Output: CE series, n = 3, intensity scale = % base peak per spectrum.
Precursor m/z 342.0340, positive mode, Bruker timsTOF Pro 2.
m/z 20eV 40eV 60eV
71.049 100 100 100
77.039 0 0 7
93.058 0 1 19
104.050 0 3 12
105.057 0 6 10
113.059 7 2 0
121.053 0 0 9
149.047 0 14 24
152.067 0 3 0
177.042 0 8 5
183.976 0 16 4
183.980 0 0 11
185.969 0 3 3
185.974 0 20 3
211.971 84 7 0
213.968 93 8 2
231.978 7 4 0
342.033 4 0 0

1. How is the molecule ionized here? [M+H]+
2. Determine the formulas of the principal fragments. 211.971 C8H7BrNO+; 183.976 C7H7BrN+; 149.047 C8H7NO2+; 104.050 C7H6N+; 93.058 C6H7N+; 71.049 C4H7O+
3. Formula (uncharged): C14H16BrNO4
4. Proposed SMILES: Cc1c(NC(=O)CC2CCCO2)cc(Br)cc1C(=O)O
